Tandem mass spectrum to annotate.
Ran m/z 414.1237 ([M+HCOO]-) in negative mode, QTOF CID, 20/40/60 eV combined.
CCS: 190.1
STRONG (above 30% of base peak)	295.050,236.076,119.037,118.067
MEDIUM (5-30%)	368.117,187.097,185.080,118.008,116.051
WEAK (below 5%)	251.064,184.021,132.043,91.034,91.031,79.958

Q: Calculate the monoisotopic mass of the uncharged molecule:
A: 369.1259
Q: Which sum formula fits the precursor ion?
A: C19H20N5O4S-
Q: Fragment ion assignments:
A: 368.117 C18H18N5O2S-; 236.076 C12H14NO2S-; 119.037 C5H3N4-; 118.067 C8H8N-; 116.051 C8H6N-
Q: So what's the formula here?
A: C18H19N5O2S
Q: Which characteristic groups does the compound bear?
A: aniline nitrogen, nitrile, sulfonamide, benzene ring, piperidine
Q: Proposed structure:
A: N#Cc1ccc(N2CCCC(S(=O)(=O)N3CCc4ccccc43)C2)nn1
